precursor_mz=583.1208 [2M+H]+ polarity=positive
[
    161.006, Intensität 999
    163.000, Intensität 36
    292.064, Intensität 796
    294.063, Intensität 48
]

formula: C14H13NO4S
fragments: 292.064 C14H14NO4S+, 161.006 C9H5OS+
smiles: c1(C(=O)N2CCOC(C(=O)O)C2)ccc2sccc2c1
instrument: Bruker timsTOF Pro 2
collision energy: 40 eV
ccs: 221.9
